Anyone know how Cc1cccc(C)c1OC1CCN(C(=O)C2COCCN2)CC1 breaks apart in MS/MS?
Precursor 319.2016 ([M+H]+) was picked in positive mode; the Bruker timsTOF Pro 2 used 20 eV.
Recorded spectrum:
HIGH, 30-100% at m/z 319.202 [C18H27N2O3+]; 206.154 [C13H20NO+]; 86.060 [C4H8NO+].
MID, 5-30% at m/z 84.081 [C5H10N+].
